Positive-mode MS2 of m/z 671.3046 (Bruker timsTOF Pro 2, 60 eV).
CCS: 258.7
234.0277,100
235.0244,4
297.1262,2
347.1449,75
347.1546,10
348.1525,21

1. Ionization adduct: [2M+Na]+
2. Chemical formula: C18H20N4O2
3. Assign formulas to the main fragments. 234.0277 C11H5N3NaO2+
4. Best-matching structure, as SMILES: CC1CCCCCN1C(=O)c1c[nH]n2c1nc(=O)c1ccccc12
